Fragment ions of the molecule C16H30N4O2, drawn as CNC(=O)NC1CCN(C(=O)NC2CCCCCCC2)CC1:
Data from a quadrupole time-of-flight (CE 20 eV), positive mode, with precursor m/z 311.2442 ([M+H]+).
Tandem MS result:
mass/charge: 84.0810 101.1077 127.0871 144.1137 158.1295 170.0937 184.1085 201.1354 254.2235 280.2030 311.2445
Relative: 10 30 56 5 43 10 7 8 14 100 17
annotation: [C5H10N+] [C5H13N2+] [C6H11N2O+] [C6H14N3O+] [C7H16N3O+] [C7H12N3O2+] [C8H14N3O2+] [C8H17N4O2+] [C14H28N3O+] [C15H26N3O2+] [C16H31N4O2+]
Collision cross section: 180.2
